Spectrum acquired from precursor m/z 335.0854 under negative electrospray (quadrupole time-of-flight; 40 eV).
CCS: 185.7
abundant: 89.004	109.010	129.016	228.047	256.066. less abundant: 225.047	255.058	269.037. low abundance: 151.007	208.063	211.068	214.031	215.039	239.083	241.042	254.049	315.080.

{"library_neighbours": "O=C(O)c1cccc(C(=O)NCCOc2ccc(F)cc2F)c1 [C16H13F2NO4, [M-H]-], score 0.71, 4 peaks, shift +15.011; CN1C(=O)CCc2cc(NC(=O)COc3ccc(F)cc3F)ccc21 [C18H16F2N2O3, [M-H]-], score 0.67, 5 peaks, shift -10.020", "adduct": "[M-H]-", "neutral_mass": "336.0922", "candidate_formulas": "C8H16ClF3N6O3 (+0.7 ppm), C16H14F2N2O4 (+1.5 ppm), C12H18F5O3P (+3.9 ppm), C16H18Cl2N4 (+5.4 ppm), C14H14ClFN6O (+7.5 ppm); 92 CHNOPSFCl formulas within 10 ppm", "formula": "C16H14F2N2O4", "fragments": "269.037 C14H6FN2O3-, 255.058 C14H8FN2O2-, 241.042 C13H6FN2O2-, 228.047 C13H7FNO2-, 211.068 C13H8FN2-, 129.016 C6H3F2O-, 89.004 C6HO-", "groups": "amide; phenol; methoxy; carbamate; benzene ring; aryl fluoride", "smiles": "COC(=O)N(C)c1ccc(NC(=O)c2c(F)ccc(O)c2F)cc1"}
